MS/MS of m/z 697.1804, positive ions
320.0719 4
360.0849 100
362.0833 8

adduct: [2M+Na]+
formula: C17H17F2NO2S
instrument: Bruker timsTOF Pro 2
collision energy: 40 eV
ccs: 262.8
